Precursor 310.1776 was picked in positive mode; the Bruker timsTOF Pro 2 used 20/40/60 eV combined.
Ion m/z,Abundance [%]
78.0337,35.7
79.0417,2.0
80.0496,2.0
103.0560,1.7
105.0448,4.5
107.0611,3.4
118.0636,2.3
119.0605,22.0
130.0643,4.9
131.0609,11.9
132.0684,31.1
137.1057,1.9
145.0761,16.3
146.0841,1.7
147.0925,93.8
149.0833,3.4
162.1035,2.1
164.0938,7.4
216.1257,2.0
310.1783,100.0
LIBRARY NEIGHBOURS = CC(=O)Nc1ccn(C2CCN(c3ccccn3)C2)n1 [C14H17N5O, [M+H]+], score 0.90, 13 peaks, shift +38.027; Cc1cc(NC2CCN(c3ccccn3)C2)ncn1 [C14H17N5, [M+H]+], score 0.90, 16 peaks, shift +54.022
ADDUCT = [M+H]+
FORMULA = C16H19N7
NAME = N-{5-ethyl-[1,2,4]triazolo[1,5-a]pyrimidin-7-yl}-1-(pyridin-2-yl)pyrrolidin-3-amine
SMILES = CCc1cc(NC2CCN(c3ccccn3)C2)n2ncnc2n1
